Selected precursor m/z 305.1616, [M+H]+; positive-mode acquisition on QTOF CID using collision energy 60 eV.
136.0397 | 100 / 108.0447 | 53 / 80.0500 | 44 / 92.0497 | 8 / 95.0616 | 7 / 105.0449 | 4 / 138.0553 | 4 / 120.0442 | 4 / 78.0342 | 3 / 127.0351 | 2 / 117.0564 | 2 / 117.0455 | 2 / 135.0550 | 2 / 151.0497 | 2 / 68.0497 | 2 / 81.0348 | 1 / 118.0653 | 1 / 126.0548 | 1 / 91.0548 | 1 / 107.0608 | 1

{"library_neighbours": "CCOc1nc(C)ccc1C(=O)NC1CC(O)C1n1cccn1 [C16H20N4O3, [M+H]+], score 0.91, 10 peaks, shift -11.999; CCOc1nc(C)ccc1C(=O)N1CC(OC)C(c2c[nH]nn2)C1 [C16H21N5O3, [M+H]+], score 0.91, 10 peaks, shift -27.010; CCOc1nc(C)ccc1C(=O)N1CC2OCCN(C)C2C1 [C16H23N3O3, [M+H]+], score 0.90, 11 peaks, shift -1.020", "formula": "C15H20N4O3", "fragments": "108.0447 C6H6NO+; 92.0497 C6H6N+; 80.0500 C5H6N+", "groups": "amide, pyridine", "smiles": "CCOc1nc(C)ccc1-c1nc(C(C)(C)NC(C)=O)no1", "name": "N-{2-[5-(2-ethoxy-6-methylpyridin-3-yl)-1,2,4-oxadiazol-3-yl]propan-2-yl}acetamide"}
